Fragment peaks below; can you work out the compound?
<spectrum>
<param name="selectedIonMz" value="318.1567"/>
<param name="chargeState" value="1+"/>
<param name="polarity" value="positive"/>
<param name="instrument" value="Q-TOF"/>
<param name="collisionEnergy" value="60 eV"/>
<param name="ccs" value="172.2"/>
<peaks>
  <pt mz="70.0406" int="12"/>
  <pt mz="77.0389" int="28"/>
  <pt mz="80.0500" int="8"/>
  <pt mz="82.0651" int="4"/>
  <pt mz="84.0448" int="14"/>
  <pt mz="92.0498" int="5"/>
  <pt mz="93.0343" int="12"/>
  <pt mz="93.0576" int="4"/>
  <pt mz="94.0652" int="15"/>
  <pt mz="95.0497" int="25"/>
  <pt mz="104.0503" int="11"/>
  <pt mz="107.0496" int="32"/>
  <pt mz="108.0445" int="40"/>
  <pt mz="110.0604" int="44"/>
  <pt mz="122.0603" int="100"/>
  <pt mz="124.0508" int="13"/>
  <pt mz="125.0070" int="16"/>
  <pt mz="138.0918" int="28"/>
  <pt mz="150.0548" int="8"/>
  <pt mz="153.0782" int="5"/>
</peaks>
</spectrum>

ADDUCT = [M+H]+
NEUTRAL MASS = 317.1488
PRECURSOR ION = C15H20N5O3+
FRAGMENTS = 138.0918 C8H12NO+; 122.0603 C7H8NO+; 110.0604 C6H8NO+; 108.0445 C6H6NO+; 107.0496 C7H7O+; 95.0497 C6H7O+; 94.0652 C6H8N+; 77.0389 C6H5+
DIAGNOSTIC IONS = 77.0389 = phenyl
FORMULA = C15H19N5O3
RDBE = 9
GROUPS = amide; benzene ring
SMILES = c1cc(OCC)ccc1NC(=O)CNC(=O)CCn1cncn1
NAME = N-{[(4-ethoxyphenyl)carbamoyl]methyl}-3-(1H-1,2,4-triazol-1-yl)propanamide
